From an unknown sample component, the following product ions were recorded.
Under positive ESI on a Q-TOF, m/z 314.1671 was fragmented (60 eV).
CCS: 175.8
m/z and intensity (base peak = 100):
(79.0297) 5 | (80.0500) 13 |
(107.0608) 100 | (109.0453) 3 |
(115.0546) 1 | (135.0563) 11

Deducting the [M+H]+ adduct from the precursor gives 314.1671 - 1.0073 = 313.1598 Da.
Mass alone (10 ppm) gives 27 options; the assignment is C18H20FN3O, error +2.5 ppm, RDBE 10.
Fragment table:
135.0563 C7H7N2O+, loss of C11H14FN
109.0453 C7H6F+, loss of C11H15N3O; fluorobenzyl
107.0608 C6H7N2+, loss of C12H14FNO
80.0500 C5H6N+, loss of C13H15FN2O
The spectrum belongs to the C18H20FN3O compound Fc1ccc(C2CCCCN2C(=O)CCc2ccncn2)cc1.
